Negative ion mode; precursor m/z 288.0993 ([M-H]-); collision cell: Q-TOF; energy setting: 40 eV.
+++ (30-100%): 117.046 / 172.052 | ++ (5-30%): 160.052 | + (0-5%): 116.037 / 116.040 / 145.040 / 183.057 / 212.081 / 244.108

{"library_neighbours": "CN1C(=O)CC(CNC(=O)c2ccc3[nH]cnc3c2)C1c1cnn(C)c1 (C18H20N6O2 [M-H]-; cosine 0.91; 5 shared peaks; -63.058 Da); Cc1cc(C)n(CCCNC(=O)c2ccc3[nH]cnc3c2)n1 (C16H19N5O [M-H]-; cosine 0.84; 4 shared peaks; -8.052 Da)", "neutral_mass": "289.1063", "formula": "C14H15N3O4", "smiles": "COC1(C(=O)O)CCN(C(=O)c2ccc3[nH]ncc3c2)C1"}
